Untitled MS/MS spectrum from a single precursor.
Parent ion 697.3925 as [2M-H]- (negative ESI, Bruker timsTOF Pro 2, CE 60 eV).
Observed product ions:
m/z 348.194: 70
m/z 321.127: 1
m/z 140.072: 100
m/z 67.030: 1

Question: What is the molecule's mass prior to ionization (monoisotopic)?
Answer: 349.2002
Question: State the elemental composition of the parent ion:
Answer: C36H53N6O8-
Question: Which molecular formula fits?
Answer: C18H27N3O4
Question: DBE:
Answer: 7
Question: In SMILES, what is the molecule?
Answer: O=C(O)C1CC2CCC1N2C(=O)C1CCN(C(=O)N2CCCC2)CC1
